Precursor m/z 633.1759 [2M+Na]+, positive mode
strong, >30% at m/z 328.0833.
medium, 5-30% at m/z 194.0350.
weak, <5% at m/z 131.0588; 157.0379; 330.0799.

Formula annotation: C15H16ClN3O2
Give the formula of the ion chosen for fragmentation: C30H32Cl2N6NaO4+
For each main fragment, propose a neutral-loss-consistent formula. 131.0588 C6H8N2Na+
Structural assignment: COc1cccc(Cl)c1CNC(=O)NCc1ccccn1
Which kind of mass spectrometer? Bruker timsTOF Pro 2
Collision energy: 20/40/60 eV combined
CCS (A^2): 240.8
